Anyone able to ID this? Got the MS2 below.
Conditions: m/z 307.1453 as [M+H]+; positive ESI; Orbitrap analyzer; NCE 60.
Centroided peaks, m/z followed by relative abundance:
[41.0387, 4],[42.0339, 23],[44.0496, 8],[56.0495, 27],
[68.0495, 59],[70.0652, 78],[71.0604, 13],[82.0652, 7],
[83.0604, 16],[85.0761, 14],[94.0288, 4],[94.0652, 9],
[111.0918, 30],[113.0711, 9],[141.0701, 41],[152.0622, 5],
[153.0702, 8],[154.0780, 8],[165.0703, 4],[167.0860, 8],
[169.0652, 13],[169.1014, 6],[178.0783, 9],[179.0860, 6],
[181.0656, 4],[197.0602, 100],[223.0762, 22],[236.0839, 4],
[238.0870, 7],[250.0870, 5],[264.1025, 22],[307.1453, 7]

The [M+H]+ assignment implies a neutral mass of 307.1453 - 1.0073 = 306.1380 Da.
Note: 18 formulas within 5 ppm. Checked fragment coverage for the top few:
C12H18N8S +1.7 ppm, 89%
C10H20FN6O2P +3.5 ppm, 100%
C19H18N2O2 +3.9 ppm, 100%
Rather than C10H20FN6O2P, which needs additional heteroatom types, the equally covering C19H18N2O2 is selected (+3.9 ppm, RDBE 12).
Breaking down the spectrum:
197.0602 C13H9O2+, loss of C6H10N2
70.0652 C4H8N+, loss of C15H11NO2
68.0495 C4H6N+, loss of C15H13NO2
56.0495 C3H6N+, loss of C16H13NO2
42.0339 C2H4N+, loss of C17H15NO2
Bond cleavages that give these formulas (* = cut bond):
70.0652 *CCNCC*
68.0495 *CCNCC*
Superclass/class: Piperazines
Hence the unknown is O=c1cc(N2CCNCC2)oc2c(-c3ccccc3)cccc12, corresponding to C19H18N2O2.
